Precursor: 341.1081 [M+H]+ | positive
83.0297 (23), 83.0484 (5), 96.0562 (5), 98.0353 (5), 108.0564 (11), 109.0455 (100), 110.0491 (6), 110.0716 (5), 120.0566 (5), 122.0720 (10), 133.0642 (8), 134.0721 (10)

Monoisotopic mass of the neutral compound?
340.1005
Formula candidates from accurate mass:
C14H17FN4O3S (+0.8 ppm), C9H20N6O4S2 (+6.1 ppm), C7H17F4N6O3P (-8.1 ppm); 89 CHNOPSFCl formulas within 10 ppm
Composition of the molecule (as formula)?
C14H17FN4O3S
Indicative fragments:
109.0455 = fluorobenzyl
Deduced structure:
Cc1ccc(S(=O)(=O)NCC2CCC(c3ncn[nH]3)O2)cc1F
So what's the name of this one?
3-fluoro-4-methyl-N-{[(2R,5S)-5-(1H-1,2,4-triazol-5-yl)oxolan-2-yl]methyl}benzene-1-sulfonamide
Which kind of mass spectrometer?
Bruker timsTOF Pro 2
Which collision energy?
60 eV
Collision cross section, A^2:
176.3
